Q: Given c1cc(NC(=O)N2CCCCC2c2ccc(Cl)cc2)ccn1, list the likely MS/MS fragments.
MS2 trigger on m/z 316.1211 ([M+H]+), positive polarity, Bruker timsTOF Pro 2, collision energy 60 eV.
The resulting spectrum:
121.0399 (I=100)
125.0156 (I=88)
116.0621 (I=36)
95.0604 (I=35)
115.0545 (I=30)
129.0702 (I=15)
142.0780 (I=12)
89.0384 (I=10)
151.0313 (I=10)
78.0338 (I=10)
141.0701 (I=7)
128.0618 (I=7)
93.0448 (I=7)
110.9993 (I=6)
138.0109 (I=5)
144.0933 (I=4)
96.0446 (I=4)
138.9950 (I=3)
